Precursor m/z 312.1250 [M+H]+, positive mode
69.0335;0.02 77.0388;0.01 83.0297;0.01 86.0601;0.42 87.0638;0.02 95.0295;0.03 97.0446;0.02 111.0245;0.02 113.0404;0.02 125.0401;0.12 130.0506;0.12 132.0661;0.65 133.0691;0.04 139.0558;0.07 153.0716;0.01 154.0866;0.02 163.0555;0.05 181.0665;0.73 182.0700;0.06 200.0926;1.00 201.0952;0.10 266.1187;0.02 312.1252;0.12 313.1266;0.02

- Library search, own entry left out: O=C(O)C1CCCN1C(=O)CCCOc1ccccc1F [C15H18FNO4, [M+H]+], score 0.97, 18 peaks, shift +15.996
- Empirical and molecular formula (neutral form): C15H18FNO5
- In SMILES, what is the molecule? O=C(O)C1COCCN1C(=O)CCCOc1ccccc1F
- MS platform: Bruker timsTOF Pro 2
- Energy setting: stepped 20/40/60 eV
- CCS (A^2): 169.2
